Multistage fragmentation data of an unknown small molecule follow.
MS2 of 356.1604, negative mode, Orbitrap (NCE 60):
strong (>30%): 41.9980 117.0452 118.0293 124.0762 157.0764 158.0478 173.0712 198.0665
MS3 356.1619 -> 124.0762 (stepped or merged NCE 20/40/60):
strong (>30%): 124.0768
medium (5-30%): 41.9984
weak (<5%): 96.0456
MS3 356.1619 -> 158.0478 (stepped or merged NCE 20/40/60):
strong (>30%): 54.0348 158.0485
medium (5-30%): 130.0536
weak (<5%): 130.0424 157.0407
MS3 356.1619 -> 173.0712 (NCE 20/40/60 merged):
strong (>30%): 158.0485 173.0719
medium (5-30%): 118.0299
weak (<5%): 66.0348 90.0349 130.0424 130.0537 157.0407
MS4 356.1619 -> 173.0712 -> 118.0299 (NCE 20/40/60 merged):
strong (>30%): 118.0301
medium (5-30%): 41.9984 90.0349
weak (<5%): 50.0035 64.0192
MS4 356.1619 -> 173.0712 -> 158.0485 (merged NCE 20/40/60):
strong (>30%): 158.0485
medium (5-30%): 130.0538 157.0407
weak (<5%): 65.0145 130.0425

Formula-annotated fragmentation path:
C19H22N3O4- -(C12H12N2O3)-> C7H10NO-
C19H22N3O4- -(C10H16NO3)-> C9H6N2O-
C19H22N3O4- -(C9H13NO3)-> C10H9N2O- -(C3H5N)-> C7H4NO-
C19H22N3O4- -(C9H13NO3)-> C10H9N2O- -(CH3)-> C9H6N2O-
ADDUCT: [M-H]-
FORMULA: C19H23N3O4
SMILES: COc1ccccc1-c1nn(C)cc1C(=O)NC1CCC(C(=O)O)CC1
